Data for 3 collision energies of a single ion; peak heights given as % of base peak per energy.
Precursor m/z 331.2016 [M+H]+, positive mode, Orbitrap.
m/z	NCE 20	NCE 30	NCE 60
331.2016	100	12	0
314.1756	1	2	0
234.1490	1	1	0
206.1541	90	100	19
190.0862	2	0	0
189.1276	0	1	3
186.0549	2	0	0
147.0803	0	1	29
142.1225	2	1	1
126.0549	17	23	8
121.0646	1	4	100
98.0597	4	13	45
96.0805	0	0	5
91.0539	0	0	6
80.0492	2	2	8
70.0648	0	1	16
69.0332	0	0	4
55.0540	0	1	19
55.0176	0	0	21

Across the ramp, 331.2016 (C19H27N2O3+) is the base peak at the low end and 121.0646 (C8H9O+) at the high end.
{"fragments": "206.1541 C13H20NO+, 147.0803 C10H11O+, 126.0549 C6H8NO2+, 121.0646 C8H9O+, 98.0597 C5H8NO+, 70.0648 C4H8N+, 55.0540 C4H7+, 55.0176 C3H3O+", "formula": "C19H26N2O3", "smiles": "COc1ccc(CC2CCCN(C(=O)C3CCNC(=O)C3)C2)cc1"}
